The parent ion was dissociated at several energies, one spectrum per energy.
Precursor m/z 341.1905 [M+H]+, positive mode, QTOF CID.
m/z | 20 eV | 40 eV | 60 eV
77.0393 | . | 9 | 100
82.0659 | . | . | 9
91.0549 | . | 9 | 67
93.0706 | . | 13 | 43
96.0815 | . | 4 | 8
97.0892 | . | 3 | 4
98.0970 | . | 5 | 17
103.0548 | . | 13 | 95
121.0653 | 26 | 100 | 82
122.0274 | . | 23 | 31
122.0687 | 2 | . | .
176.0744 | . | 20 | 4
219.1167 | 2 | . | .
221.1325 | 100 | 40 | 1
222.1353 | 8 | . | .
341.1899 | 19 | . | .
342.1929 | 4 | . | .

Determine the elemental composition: C17H28N2O3S
Write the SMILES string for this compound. CCN(CC1CCCN(S(C)(=O)=O)C1)C(C)c1cccc(O)c1
